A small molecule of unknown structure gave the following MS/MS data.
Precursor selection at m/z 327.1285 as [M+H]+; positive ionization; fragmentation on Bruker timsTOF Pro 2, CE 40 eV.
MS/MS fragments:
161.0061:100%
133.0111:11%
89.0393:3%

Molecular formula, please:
C17H18N4OS
Any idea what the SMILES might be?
O=C(c1cc2ccccc2s1)N1CCC(Cn2cncn2)CC1
